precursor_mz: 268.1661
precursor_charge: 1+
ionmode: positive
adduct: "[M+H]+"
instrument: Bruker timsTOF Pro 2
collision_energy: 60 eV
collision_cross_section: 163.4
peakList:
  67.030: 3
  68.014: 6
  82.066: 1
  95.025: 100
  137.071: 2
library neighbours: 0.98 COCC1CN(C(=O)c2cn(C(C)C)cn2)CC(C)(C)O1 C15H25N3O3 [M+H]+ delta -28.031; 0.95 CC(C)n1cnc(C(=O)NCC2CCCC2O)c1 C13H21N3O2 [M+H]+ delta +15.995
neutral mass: 267.1583
formula: C13H21N3O3
precursor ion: C13H22N3O3+
fragments: 95.025 C4H3N2O+; 68.014 C3H2NO+
rdbe: 5
smiles: OCC1CC(OC)CN1C(=O)c1cn(C(C)C)cn1
